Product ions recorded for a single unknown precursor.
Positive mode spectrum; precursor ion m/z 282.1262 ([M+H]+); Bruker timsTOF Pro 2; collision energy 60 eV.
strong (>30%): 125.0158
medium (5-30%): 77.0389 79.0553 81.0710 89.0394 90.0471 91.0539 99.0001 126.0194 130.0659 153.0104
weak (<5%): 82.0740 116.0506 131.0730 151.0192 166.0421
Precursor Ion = C15H21ClNO2+
Diagnostic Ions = 125.0158 = chlorobenzyl, 77.0389 = phenyl
Formula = C15H20ClNO2
Smiles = Cc1c(Cl)cccc1C(=O)N(C)C1CCC(O)CC1
